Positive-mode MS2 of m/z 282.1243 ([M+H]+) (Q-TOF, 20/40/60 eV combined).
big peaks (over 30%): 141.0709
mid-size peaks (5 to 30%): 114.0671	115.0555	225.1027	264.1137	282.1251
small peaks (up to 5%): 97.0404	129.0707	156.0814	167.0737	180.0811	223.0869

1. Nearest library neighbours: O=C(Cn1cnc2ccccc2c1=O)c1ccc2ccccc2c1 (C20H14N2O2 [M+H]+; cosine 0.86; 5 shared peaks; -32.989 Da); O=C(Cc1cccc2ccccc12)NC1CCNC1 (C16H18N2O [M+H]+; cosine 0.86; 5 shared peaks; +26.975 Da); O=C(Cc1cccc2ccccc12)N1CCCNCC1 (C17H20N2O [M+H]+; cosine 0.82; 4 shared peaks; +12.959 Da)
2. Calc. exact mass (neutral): 281.1164
3. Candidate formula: C16H15N3O2
4. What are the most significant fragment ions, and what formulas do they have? 264.1137 C16H14N3O+; 141.0709 C11H9+; 114.0671 C4H8N3O+
5. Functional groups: amide; benzene ring
6. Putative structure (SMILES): CNC(=O)Cc1noc(Cc2ccc3ccccc3c2)n1
